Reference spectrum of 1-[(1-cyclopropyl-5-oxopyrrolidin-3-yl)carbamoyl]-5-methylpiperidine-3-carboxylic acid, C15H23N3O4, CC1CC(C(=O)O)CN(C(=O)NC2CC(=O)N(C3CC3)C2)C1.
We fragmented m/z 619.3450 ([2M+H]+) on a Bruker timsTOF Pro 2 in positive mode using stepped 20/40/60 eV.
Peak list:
310.1765 100 C15H24N3O4+
124.0760 29 C7H10NO+
187.1081 15 C8H15N2O3+
169.0977 10 C8H13N2O2+
141.1028 10 C7H13N2O+
170.0814 7 C8H12NO3+
142.0869 5 C7H12NO2+
144.1019 4 C7H14NO2+
96.0810 4 C6H10N+
CCS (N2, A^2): 233.0
